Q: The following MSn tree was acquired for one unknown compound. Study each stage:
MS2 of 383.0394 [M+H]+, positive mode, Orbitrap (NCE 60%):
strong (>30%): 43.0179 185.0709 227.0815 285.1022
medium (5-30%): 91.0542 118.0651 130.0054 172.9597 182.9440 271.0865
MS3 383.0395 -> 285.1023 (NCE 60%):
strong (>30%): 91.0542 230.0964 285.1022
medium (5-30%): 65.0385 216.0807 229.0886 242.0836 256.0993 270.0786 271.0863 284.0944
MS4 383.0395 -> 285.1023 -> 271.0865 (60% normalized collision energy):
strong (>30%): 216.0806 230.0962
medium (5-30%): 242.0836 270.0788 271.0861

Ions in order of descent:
C19H16BrN2O2+ -(BrH3O)-> C19H13N2O+ -(CH2)-> C18H11N2O+
Which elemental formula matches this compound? C19H15BrN2O2
Output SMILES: c1(-n2cc(C(=O)c3cccc(Br)c3)c(C(C)=O)n2)cccc(C)c1
Can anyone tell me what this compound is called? 1-[4-(3-bromobenzoyl)-1-(3-methylphenyl)-1H-pyrazol-3-yl]ethanone
